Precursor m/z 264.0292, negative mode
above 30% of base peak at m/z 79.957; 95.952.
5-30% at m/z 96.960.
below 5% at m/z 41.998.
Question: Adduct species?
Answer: [M-H]-
Question: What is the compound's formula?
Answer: C7H11N3O6S
Question: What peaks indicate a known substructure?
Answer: 96.960 = hydrogen sulfate, 79.957 = SO3 radical anion, 41.998 = cyanate
Question: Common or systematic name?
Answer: Avibactam
Question: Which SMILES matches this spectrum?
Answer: NC(=O)C1CCC2CN1C(=O)N2OS(=O)(=O)O
Question: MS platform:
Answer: Orbitrap ID-X
Question: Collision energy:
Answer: NCE 60%
